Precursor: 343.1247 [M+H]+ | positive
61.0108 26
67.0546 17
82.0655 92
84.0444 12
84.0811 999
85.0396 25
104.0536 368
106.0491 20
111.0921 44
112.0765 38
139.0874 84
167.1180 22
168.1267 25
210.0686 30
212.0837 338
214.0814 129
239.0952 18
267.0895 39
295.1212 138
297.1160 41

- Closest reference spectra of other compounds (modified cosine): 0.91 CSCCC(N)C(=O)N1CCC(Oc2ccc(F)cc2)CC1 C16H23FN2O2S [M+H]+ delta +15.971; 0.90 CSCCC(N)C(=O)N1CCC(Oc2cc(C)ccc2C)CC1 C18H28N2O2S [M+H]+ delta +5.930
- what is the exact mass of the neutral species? 342.1169
- Possible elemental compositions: C16H23ClN2O2S (+1.6 ppm), C8H18F4N4O6 (+3.4 ppm), C13H22Cl2F2N4 (-4.5 ppm), C12H23ClN2O7 (-5.7 ppm); 76 CHNOPSFCl formulas within 10 ppm
- Chemical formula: C16H23ClN2O2S
- Formula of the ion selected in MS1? C16H24ClN2O2S+
- How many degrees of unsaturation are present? 6
- Give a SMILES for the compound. CSCCC(N)C(=O)N1CCC(Oc2ccccc2Cl)CC1
- Proposed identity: (2S)-2-amino-1-[4-(2-chlorophenoxy)piperidin-1-yl]-4-(methylsulfanyl)butan-1-one
- Which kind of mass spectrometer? Bruker timsTOF Pro 2
- CE: 40 eV
- Collision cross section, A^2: 177.7
